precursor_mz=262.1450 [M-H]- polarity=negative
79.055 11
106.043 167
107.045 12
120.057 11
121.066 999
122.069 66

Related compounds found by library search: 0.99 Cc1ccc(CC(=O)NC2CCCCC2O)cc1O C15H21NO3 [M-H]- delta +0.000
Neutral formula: C15H21NO3
Q: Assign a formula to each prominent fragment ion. 121.066 C8H9O-; 106.043 C7H6O-
Q: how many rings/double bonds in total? 6
Predicted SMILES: Cc1ccc(CC(=O)NC2CCC(O)CC2)cc1O
MS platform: Bruker timsTOF Pro 2
Collision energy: 40 eV
Collision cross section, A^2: 165.9
